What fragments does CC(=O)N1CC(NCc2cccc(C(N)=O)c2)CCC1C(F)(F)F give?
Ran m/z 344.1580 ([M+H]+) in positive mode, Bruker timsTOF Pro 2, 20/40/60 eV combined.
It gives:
344.159 46 C16H21F3N3O2+
327.132 71 C16H18F3N2O2+
302.148 51 C14H19F3N3O+
285.122 24 C14H16F3N2O+
194.080 13 C8H11F3NO+
152.069 100 C6H9F3N+
134.061 61
119.050 53
106.066 15
91.055 21
